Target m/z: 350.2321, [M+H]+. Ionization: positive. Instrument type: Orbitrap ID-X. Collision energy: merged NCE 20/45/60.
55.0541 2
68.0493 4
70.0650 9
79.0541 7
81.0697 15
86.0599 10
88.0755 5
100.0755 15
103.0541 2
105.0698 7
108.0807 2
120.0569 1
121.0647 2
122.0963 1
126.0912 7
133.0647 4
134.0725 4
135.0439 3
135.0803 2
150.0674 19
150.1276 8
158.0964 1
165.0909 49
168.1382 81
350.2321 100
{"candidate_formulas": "C18H33F2NOS (-0.8 ppm), C20H31NO4 (-1.4 ppm), C13H31N7O2S (-3.4 ppm); 9 CHNOPSFCl formulas within 5 ppm", "formula": "C20H31NO4", "fragments": "168.1382 C10H18NO+; 165.0909 C10H13O2+; 150.1276 C10H16N+; 150.0674 C9H10O2+; 100.0755 C5H10NO+; 86.0599 C4H8NO+; 81.0697 C6H9+; 70.0650 C4H8N+", "class": "Tyrosols and derivatives", "smiles": "COc1ccc(CCOC2CCCCC2N2CCC(O)C2)cc1OC", "name": "Vernakalant"}
